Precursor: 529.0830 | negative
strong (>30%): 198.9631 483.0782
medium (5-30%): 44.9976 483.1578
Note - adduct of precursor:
[M+HCOO]-
Formulas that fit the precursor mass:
C20H19F3N4O3S2 (-0.6 ppm), C14H25Cl2F2N4O6P (-1.8 ppm), C17H26ClN2O8PS (+2.5 ppm); 251 CHNOPSFCl formulas within 5 ppm
Neutral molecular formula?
C20H19F3N4O3S2
Degrees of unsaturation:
12
Detected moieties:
amide, sulfonamide, benzene ring, piperidine, trifluoromethyl
Which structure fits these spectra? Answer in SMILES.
O=C(NCc1cccc(C(F)(F)F)c1)C1CCN(S(=O)(=O)c2cccc3nsnc23)CC1
Instrument:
Orbitrap ID-X
CE:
NCE 15%
